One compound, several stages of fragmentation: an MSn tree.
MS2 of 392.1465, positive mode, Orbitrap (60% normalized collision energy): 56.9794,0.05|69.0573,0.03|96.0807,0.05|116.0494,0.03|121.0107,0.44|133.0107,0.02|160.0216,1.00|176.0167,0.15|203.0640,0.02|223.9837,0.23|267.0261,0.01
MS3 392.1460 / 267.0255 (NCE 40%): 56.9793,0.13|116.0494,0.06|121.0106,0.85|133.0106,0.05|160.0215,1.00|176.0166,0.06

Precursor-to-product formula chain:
C19H26N3O2S2+, minus C8H15N gives C11H11N2O2S2+
Adduct: [M+H]+. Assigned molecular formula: C19H25N3O2S2. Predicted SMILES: n1cc(S(=O)(=O)N2CCCC(N3CCCC3)CC2)sc1-c1ccccc1.
